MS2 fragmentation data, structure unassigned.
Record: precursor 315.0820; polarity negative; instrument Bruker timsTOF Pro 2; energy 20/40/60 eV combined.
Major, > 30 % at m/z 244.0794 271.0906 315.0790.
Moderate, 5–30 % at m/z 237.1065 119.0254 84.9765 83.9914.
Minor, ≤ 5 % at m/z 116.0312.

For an [M-H]- ion, the uncharged species has mass 315.0820 + 1.0073 = 316.0893 Da.
For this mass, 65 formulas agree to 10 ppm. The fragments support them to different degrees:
C13H17FN2O4S -0.1 ppm, 100%
C9H22ClN4O2PS +1.0 ppm, 96%
C12H15F2N4O2P -2.5 ppm, 96%
C16H16N2O3S +3.5 ppm, 100%
Parsimony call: C16H16N2O3S (+3.5 ppm, RDBE 10) beats C13H17FN2O4S, which covers the fragments equally but needs more heteroatom kinds.
Interpreting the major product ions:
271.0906 C15H15N2OS-, loss of carbon dioxide (CO2)
83.9914 C3H2NS-, loss of C13H13NO3
Fragment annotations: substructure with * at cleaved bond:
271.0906 *c1ccccc1C1CCN(C(=O)c2cscn2)CC1
83.9914 *c1cscn1
Final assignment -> 2-[1-(1,3-thiazole-4-carbonyl)piperidin-4-yl]benzoic acid, C16H16N2O3S, O=C(O)c1ccccc1C1CCN(C(=O)c2cscn2)CC1
